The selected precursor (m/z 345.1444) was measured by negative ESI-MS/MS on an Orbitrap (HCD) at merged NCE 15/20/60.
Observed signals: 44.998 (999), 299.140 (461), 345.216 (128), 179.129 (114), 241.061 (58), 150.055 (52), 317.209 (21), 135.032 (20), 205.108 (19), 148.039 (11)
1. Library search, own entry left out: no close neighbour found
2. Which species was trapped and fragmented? [M+HCOO]-
3. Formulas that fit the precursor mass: C12H21ClN6O (-1.1 ppm), C14H24ClF3O (-1.9 ppm), C17H20N2O3 (-4.0 ppm), C15H19F3N2O (+4.2 ppm), C13H16N8O (+5.0 ppm); 17 CHNOPSFCl formulas within 5 ppm
4. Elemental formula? C17H20N2O3
5. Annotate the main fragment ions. 241.061 C13H9N2O3-, 150.055 C8H8NO2-
6. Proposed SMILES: CCCOc1ccc(CNC(=O)c2cccnc2)cc1OC
